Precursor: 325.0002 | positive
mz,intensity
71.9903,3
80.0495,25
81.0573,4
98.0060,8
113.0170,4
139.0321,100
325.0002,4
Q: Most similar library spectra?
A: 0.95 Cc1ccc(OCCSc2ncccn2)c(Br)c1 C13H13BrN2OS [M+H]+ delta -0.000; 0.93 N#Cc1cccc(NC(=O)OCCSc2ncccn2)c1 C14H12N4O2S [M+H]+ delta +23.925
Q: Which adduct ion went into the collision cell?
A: [M+H]+
Q: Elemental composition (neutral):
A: C13H13BrN2OS
Q: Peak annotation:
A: 139.0321 C6H7N2S+; 113.0170 C4H5N2S+
Q: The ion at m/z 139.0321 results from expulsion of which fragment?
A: C7H7BrO
Q: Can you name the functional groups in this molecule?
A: thioether, benzene ring, pyrimidine, aryl bromide
Q: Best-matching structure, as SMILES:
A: Cc1cc(Br)ccc1OCCSc1ncccn1
Q: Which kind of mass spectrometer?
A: Orbitrap ID-X
Q: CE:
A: NCE 20/30/60 merged
